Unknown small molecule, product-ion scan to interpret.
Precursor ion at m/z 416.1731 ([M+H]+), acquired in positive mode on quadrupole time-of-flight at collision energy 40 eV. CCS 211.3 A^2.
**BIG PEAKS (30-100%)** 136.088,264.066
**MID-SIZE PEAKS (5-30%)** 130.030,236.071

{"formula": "C23H21N5O3", "groups": "amide, imide, benzene ring", "smiles": "Cc1nc2n(n1)CCCC2NC(=O)c1ccc(CN2C(=O)c3ccccc3C2=O)cc1"}
